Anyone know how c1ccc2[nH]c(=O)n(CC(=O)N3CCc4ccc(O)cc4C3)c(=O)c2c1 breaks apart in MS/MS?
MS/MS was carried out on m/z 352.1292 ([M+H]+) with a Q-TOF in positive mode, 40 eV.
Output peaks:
tall (30-100%) | 146.0244 [C8H4NO2+] 175.0509 [C9H7N2O2+]
medium (5-30%) | 121.0652 [C8H9O+] 150.0920 [C9H12NO+]
short (0-5%) | 105.0705 [C8H9+]
